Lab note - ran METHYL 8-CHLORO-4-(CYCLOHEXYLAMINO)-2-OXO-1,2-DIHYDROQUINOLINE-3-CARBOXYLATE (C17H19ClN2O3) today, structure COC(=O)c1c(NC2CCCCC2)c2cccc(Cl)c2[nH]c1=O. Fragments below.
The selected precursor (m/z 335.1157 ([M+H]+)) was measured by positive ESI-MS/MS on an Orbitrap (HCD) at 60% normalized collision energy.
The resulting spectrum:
high: 257.048 [C14H10ClN2O+]; 285.079 [C16H14ClN2O+]. mid: 55.054 [C4H7+]; 180.021 [C9H7ClNO+]; 207.032 [C10H8ClN2O+]; 219.032 [C11H8ClN2O+]; 231.032 [C12H8ClN2O+]; 239.022 [C10H8ClN2O3+]; 244.040. low: 83.086 [C6H11+]; 195.032 [C9H8ClN2O+]; 221.012 [C10H6ClN2O2+]; 250.110 [C16H14N2O+]; 303.090 [C16H16ClN2O2+].
